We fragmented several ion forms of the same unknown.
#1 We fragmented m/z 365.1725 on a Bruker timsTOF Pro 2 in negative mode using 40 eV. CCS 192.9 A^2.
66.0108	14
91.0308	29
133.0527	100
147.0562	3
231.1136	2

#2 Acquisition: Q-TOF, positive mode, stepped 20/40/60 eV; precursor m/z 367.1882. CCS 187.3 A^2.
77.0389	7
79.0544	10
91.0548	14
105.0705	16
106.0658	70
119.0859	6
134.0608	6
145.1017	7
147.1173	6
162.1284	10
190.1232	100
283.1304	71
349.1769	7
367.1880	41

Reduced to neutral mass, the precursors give 366.1798 from 365.1725 as [M-H]-; 366.1809 from 367.1882 as [M+H]+.
Formula	C19H22N6O2
Fragments	from the [M-H]- precursor, 147.0562 C8H7N2O-; 133.0527 C6H5N4-
Smiles	CCC(C)C(=O)Nc1cccc(CNC(=O)c2nc3nccc(C)n3n2)c1
